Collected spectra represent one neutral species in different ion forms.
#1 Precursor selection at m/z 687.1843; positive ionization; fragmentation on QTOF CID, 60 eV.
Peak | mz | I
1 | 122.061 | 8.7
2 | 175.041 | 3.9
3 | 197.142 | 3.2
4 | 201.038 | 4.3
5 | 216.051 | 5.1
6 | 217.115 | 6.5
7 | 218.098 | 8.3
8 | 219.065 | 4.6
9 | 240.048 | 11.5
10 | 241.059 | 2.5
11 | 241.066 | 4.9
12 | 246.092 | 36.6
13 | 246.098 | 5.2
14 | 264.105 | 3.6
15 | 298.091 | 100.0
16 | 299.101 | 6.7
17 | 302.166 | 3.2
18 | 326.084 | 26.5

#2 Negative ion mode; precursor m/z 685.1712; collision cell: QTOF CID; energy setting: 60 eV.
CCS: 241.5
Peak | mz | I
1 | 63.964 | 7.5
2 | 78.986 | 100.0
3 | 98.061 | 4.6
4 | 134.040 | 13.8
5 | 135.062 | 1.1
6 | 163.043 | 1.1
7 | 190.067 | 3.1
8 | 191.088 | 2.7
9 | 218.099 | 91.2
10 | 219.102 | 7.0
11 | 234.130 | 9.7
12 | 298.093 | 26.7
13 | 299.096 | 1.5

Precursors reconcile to 343.0885 from 687.1843 as [2M+H]+; 343.0892 from 685.1712 as [2M-H]-.
Which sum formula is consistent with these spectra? C15H18FNO5S
Fragment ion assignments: from the [2M-H]- precursor, 218.099 C13H13FNO-; 134.040 C8H5FN-; 98.061 C5H8NO-; 78.986 CH3O2S-; 63.964 O2S-
Identify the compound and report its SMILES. N(Cc1cc(F)ccc1CS(C)(=O)=O)C(=O)C1(C(=O)O)CCC1
